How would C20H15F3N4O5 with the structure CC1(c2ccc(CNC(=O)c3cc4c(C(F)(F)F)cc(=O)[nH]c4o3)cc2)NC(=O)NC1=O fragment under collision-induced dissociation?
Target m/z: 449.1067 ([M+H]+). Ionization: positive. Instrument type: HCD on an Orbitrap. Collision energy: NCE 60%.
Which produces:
91.0538:5 C7H7+; 105.0695:51 C8H9+; 115.0539:11 C9H7+; 117.0569:9; 117.0696:11 C9H9+
131.0491:6 C9H7O+; 132.0805:100 C9H10N+; 145.0521:19; 160.0755:88 C10H10NO+; 230.0062:10 C9H3F3NO3+
